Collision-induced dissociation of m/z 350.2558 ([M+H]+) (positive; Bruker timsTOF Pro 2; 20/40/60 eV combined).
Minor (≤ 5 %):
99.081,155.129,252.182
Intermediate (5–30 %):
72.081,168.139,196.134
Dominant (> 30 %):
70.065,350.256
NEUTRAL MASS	349.2478
FORMULA	C18H31N5O2
GROUPS	amide, tertiary amine, pyrrolidine, pyrazole
SMILES	CN(C)CCn1ccc(NC(=O)C2CCCN2C(=O)CC(C)(C)C)n1
NAME	N-{1-[2-(dimethylamino)ethyl]-1H-pyrazol-3-yl}-1-(3,3-dimethylbutanoyl)pyrrolidine-2-carboxamide
